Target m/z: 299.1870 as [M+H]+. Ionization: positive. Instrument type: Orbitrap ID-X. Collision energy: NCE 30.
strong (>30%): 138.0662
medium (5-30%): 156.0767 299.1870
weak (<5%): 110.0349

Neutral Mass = 298.1794
Formula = C17H22N4O
Smiles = CCn1nc(C)c(C(=O)N2CCCCCc3ccccc32)n1
